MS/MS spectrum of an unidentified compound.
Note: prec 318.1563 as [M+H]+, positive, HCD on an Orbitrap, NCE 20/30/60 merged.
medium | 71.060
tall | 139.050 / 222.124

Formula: C15H19N5O3
Smiles: COc1nn(C)cc1C(=O)N1CCCC(Oc2ccncn2)C1
